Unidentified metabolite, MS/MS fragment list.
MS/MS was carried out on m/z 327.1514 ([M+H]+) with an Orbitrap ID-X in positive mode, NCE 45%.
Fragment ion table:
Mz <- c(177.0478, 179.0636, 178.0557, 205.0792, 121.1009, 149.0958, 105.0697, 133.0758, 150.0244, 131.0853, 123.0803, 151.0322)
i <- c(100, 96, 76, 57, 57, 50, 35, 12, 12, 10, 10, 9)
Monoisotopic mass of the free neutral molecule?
326.1453
Peak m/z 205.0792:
C11H13N2S+
To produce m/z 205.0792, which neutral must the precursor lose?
C8H10O
Candidate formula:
C19H22N2OS
IHD?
10
Groups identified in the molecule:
amide; tertiary amine; benzene ring; piperazine
In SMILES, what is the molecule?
c1ccc(C(=O)N2CCN(C)CC2)c(Sc2ccc(C)cc2)c1
